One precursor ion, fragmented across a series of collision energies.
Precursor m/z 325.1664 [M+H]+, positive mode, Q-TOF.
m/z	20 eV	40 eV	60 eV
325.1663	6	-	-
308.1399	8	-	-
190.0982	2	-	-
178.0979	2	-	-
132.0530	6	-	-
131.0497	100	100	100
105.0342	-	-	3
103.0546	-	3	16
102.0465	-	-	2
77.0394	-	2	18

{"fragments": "131.0497 C9H7O+; 103.0546 C8H7+; 77.0394 C6H5+", "formula": "C18H20N4O2", "smiles": "c1nn2c(c1C(N)=O)CC(CNCc1cc3ccccc3o1)CC2"}
